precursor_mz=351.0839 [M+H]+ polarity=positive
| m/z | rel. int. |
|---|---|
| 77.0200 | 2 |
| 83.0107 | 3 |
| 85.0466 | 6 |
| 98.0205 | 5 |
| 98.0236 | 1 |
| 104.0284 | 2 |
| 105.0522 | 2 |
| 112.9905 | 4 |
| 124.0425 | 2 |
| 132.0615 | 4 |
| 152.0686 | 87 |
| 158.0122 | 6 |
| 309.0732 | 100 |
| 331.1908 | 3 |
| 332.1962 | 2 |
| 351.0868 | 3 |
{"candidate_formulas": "C16H18N2O3S2 (+2.1 ppm), C13H14ClF3N4O2 (+2.5 ppm), C12H14N8OS2 (+9.8 ppm); 126 CHNOPSFCl formulas within 10 ppm", "formula": "C13H14ClF3N4O2", "rdbe": "7", "smiles": "CC(=O)N1CC(NC(=O)c2ncncc2Cl)CCC1C(F)(F)F", "instrument": "Bruker timsTOF Pro 2", "collision_energy": "20/40/60 eV combined", "ccs": "172.5"}
